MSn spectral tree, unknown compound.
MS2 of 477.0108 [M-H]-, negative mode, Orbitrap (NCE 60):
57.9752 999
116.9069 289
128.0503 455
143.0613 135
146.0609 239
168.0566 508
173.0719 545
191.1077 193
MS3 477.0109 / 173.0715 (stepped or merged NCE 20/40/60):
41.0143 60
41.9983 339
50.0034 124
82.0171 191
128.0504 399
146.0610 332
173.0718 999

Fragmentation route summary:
C21H16Cl3N4OS-, minus C11H7Cl3N2S gives C10H9N2O-
formula: C21H17Cl3N4OS
class: Cinnamic acids and derivatives / Cinnamic acid amides
name: salubrinal
smiles: c1ccc2cccc(NC(=S)NC(NC(=O)C=Cc3ccccc3)C(Cl)(Cl)Cl)c2n1
